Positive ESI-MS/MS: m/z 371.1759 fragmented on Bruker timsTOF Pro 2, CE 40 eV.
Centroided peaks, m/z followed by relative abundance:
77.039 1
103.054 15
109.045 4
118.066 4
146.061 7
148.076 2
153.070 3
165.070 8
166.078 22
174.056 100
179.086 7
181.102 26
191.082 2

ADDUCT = [M+H]+
FORMULA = C24H22N2O2
NAME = N-(2,2-diphenylethyl)-2-oxo-1,2,3,4-tetrahydroquinoline-6-carboxamide
SMILES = O=C1CCc2cc(C(=O)NCC(c3ccccc3)c3ccccc3)ccc2N1
